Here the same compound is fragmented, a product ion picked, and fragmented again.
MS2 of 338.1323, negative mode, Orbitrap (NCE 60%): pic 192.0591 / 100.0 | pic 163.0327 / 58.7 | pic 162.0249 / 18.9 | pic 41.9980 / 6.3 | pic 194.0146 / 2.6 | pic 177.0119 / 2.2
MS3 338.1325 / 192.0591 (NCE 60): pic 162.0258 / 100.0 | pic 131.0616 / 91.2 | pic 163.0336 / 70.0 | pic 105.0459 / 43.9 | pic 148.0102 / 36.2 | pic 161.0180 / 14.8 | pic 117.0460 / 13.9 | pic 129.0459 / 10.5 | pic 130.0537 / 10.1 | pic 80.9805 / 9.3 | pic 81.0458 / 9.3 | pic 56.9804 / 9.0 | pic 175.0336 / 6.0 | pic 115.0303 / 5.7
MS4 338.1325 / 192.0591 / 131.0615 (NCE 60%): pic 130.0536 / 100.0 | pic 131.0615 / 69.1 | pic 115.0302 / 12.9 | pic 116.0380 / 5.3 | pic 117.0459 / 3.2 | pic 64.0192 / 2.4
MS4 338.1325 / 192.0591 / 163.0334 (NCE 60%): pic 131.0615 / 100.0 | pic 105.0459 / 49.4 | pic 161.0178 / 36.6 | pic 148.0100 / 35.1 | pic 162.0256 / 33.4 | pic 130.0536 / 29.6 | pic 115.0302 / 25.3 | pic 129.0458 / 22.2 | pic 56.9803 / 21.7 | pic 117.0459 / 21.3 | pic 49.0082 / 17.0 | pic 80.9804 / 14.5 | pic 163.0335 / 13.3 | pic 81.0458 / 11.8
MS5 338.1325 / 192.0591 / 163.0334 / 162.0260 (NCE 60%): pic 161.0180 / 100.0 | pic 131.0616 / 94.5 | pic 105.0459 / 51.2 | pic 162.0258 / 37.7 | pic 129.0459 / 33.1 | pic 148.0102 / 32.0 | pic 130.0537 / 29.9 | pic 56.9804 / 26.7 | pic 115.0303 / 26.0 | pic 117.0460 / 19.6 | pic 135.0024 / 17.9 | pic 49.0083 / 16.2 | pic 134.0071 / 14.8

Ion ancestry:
C19H20N3OS-, minus C10H10O gives C9H10N3S-, minus CH3NS gives C8H7N2-
C19H20N3OS-, minus C10H10O gives C9H10N3S-, minus CH3N gives C8H7N2S-, minus H gives C8H6N2S-
{"adduct": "[M-H]-", "formula": "C19H21N3OS", "smiles": "C(=O)(NCCc1ncc(-c2cccs2)[nH]1)C(CC)c1ccccc1"}
